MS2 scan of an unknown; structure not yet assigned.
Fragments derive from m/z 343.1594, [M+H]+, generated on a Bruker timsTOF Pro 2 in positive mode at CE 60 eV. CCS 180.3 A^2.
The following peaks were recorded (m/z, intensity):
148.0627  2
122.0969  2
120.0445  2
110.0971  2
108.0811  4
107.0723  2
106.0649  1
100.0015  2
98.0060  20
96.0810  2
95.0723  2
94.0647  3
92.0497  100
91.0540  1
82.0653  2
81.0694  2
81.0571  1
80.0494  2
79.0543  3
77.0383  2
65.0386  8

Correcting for [M+H]+, the parent compound comes out at 343.1594 - 1.0073 = 342.1521 Da.
Of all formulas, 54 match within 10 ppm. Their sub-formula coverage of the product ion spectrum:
C15H23FN4O2S -1.3 ppm, 100%
C18H22N4OS +2.0 ppm, 99%
C15H20F2N4O3 +5.2 ppm, 100%
C11H19FN10S +6.5 ppm, 99%
Fragments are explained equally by C18H22N4OS and C15H20F2N4O3; identified formula C18H22N4OS (+2.0 ppm, RDBE 10).
Fragment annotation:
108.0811 C7H10N+, loss of C11H13N3OS
98.0060 C4H4NS+, loss of C14H19N3O
94.0647 C6H8N+, loss of C12H15N3OS
92.0497 C6H6N+, loss of C12H17N3OS
79.0543 C6H7+, loss of C12H16N4OS
65.0386 C5H5+, loss of C13H18N4OS
Putative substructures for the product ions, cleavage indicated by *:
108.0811 *C1CC12CCNCC2
98.0060 *Cc1nccs1
94.0647 *c1cccc(C)n1
92.0497 *c1cccc(C)n1
This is N-{6-azaspiro[2.5]octan-1-yl}-6-methyl-N-[(1,3-thiazol-2-yl)methyl]pyridine-2-carboxamide (C18H22N4OS): Cc1cccc(C(=O)N(Cc2nccs2)C2CC23CCNCC3)n1
